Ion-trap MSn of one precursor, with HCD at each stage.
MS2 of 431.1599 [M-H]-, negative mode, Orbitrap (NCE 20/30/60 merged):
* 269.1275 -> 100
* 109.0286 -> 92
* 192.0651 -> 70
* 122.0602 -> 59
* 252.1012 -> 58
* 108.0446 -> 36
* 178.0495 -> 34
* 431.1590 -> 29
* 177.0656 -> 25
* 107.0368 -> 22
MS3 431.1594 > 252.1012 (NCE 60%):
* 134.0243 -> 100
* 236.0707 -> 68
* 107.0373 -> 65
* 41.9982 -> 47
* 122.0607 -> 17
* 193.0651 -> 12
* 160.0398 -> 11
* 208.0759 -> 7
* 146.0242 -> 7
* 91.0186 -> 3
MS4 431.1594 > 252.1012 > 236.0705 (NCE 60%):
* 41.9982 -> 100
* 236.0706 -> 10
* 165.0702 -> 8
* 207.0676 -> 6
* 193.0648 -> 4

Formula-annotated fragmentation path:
C25H23N2O5- -(C9H9NO3)-> C16H14NO2- -(CH4)-> C15H10NO2-
Formula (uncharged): C25H24N2O5. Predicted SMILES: COc1cccc(NC(=O)C(Cc2ccccc2)NC(=O)C2COc3ccccc3O2)c1. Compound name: EiM08-08788.
